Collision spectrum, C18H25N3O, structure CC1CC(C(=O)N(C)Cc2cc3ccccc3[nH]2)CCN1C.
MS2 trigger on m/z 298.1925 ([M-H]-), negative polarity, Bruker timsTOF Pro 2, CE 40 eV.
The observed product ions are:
HIGH (above 30% of base peak): m/z 169.1342 [C9H17N2O-]
MID (5-30%): m/z 116.0507 [C8H6N-]	159.0921 [C10H11N2-]
